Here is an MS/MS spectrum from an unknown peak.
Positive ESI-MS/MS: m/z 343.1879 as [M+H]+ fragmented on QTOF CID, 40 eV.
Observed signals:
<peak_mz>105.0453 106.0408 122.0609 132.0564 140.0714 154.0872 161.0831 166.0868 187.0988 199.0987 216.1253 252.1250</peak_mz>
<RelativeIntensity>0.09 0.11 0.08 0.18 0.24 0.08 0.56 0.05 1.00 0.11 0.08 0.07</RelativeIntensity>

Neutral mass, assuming [M+H]+: 343.1879 - 1.0073 = 342.1806 Da.
Candidates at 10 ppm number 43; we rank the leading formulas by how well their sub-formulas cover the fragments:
C17H22N6O2 +0.6 ppm, 100%
C14H23FN6O3 -2.8 ppm, 100%
C15H27N4O3P -4.2 ppm, 100%
C12H23ClN10 +3.1 ppm, 93%
Tied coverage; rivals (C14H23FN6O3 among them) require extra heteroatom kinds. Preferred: C17H22N6O2, +0.6 ppm, RDBE 10.
Explaining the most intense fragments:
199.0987 C11H11N4+, loss of C6H12N2O2
187.0988 C10H11N4+, loss of C7H12N2O2
161.0831 C8H9N4+, loss of C9H14N2O2
140.0714 C7H10NO2+, loss of C10H13N5
132.0564 C7H6N3+, loss of C10H17N3O2
Taken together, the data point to CCc1nc(C#N)cc(N2CC(N3CC(C(=O)N(C)C)CC3=O)C2)n1 (C17H22N6O2).
